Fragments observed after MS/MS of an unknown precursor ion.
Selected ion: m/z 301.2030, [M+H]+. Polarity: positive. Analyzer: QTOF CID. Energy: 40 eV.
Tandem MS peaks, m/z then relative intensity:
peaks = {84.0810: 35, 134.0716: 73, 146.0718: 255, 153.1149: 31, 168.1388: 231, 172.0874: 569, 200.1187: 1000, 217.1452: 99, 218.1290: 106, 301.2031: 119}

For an [M+H]+ ion, the uncharged species has mass 301.2030 - 1.0073 = 300.1957 Da.
10 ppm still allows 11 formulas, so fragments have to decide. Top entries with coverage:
C17H24N4O +2.4 ppm, 100%
C15H29N2O2P -3.1 ppm, 100%
C16H29ClN2O -3.7 ppm, 100%
C10H21FN10 +7.5 ppm, 66%
Rather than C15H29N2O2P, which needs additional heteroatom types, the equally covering C17H24N4O is selected (+2.4 ppm, RDBE 8).
Annotated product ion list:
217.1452 C12H17N4+, loss of C5H8O
200.1187 C12H14N3+, loss of C5H11NO
172.0874 C10H10N3+, loss of C7H15NO
168.1388 C10H18NO+, loss of C7H7N3
146.0718 C8H8N3+, loss of C9H17NO
134.0716 C7H8N3+, loss of C10H17NO
84.0810 C5H10N+, loss of C12H15N3O; tetrahydropyridinium (piperidine type)
Cleavage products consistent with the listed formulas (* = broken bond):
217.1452 *NC1CCCN(c2nc3ccccc3[nH]2)C1
200.1187 *C1CCCN(c2nc3ccccc3[nH]2)C1
168.1388 *CCCC(C*)NC(=O)C(C)(C)C
134.0716 *N(*)c1nc2ccccc2[nH]1
Our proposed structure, CC(C)(C)C(=O)NC1CCCN(c2nc3ccccc3[nH]2)C1, matches the formula C17H24N4O.
